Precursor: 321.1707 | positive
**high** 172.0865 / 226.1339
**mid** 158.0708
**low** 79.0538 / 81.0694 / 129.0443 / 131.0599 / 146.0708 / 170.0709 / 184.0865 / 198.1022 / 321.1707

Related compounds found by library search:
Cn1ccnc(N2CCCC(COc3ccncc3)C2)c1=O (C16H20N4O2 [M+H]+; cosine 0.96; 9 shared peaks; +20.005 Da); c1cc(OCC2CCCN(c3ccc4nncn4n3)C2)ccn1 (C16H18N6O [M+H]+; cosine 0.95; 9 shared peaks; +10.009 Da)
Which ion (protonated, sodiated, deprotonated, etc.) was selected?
[M+H]+
Deduce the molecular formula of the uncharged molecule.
C19H20N4O
What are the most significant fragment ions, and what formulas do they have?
226.1339 C14H16N3+; 172.0865 C10H10N3+; 158.0708 C9H8N3+; 129.0443 C8H5N2+; 81.0694 C6H9+
Detected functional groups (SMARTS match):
benzene ring; pyridine; piperidine; pyrimidine
Structure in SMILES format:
c1ccc2c(N3CCCC(COc4ccncc4)C3)ncnc2c1
MS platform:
Orbitrap ID-X
CE:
stepped or merged NCE 15/20/30/60
